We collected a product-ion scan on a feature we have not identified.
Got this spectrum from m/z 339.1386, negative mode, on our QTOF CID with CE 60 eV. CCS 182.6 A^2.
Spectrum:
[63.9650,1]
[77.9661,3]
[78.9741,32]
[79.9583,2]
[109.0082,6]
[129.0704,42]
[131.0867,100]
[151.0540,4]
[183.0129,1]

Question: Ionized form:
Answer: [M-H]-
Question: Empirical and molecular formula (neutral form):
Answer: C16H24N2O4S
Question: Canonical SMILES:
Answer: Cc1ccc(C2CN(S(=O)(=O)N(C)C(C)C)CC2C(=O)O)cc1
